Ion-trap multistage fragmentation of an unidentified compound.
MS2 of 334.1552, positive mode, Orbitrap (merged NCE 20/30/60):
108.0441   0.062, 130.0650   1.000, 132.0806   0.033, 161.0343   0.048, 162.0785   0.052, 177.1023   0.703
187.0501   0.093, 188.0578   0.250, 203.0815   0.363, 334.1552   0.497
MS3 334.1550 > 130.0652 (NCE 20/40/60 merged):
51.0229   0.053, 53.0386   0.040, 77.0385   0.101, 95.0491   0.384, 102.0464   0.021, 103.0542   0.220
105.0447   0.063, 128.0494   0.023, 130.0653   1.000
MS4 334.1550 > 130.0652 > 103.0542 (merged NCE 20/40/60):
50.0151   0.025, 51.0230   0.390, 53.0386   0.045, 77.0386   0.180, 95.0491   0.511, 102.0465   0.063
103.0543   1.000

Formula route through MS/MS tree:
C20H20N3O2+ -(C11H12N2O2)-> C9H8N+ -(CHN)-> C8H7+
Ionization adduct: [M+H]+. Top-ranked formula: C20H19N3O2. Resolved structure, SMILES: CC(C)c1nc2cc(NC(=O)Cc3c[nH]c4ccccc34)ccc2o1.
